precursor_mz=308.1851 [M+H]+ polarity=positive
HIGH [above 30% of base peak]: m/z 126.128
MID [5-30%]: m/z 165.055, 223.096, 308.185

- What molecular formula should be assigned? C17H25NO4
- Loss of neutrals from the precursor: C5H11N (piperidine) to 223.096
- Translate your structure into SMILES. COc1ccc(C(=O)OC(C)CN2CCCCC2)cc1OC
- MS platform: Orbitrap ID-X
- Energy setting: NCE 30%
